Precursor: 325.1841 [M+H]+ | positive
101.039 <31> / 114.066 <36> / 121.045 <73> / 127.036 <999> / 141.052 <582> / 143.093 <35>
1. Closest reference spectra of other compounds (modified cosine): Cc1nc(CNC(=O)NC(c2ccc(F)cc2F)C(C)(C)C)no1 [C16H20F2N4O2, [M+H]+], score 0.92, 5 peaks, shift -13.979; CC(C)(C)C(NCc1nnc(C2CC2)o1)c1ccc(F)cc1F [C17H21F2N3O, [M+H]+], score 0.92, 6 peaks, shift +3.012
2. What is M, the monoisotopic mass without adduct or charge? 324.1762
3. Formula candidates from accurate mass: C15H29FO4S (-0.7 ppm), C16H22F2N4O (+2.0 ppm), C12H29N4O2PS (+6.0 ppm), C9H19F3N10 (+6.8 ppm), C15H24N4O4 (-9.0 ppm); 27 CHNOPSFCl formulas within 10 ppm
4. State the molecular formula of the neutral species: C16H22F2N4O
5. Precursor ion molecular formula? C16H23F2N4O+
6. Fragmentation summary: 143.093 C5H11N4O+, 141.052 C8H7F2+, 127.036 C7H5F2+, 114.066 C4H8N3O+
7. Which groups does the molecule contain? secondary amine; benzene ring; aryl fluoride
8. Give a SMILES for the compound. CN(C)c1noc(CNC(c2ccc(F)cc2F)C(C)(C)C)n1
9. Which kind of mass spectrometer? Bruker timsTOF Pro 2
10. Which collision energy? 40 eV
11. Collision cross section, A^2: 176.1
